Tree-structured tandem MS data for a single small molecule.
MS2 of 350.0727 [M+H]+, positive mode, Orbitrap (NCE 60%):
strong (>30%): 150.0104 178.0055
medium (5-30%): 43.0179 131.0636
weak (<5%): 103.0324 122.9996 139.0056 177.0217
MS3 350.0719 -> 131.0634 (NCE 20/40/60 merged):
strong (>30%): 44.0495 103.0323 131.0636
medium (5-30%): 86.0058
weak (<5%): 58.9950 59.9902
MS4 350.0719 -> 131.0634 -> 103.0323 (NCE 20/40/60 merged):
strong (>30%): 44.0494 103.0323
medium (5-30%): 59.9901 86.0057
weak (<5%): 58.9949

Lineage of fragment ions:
C16H17ClN3O2S+ -(C11H6ClNO2)-> C5H11N2S+ -(C2H4)-> C3H7N2S+
formula: C16H16ClN3O2S
smiles: CCSC1=NCCN1C(=O)c1c(-c2ccccc2Cl)noc1C
